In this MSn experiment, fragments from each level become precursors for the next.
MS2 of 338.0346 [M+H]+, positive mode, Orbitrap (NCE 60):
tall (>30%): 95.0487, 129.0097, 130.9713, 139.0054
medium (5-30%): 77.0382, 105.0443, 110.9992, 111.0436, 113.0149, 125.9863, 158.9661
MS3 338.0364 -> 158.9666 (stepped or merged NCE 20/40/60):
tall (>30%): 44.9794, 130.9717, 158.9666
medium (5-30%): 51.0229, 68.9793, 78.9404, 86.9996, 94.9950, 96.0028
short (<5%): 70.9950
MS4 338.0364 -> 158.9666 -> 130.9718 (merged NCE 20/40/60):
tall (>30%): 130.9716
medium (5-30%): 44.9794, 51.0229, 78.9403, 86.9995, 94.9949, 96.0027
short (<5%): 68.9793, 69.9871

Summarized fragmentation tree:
C14H13ClN3O3S+ -(C8H9N3O2)-> C6H4ClOS+ -(CO)-> C5H4ClS+
- What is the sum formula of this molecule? C14H12ClN3O3S
- Candidate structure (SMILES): COc1ccc(Cl)cc1S(=O)(=O)n1nnc2cc(C)ccc21
- Name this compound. 1-(5-chloro-2-methoxybenzenesulfonyl)-5-methyl-1H-1,2,3-benzotriazole
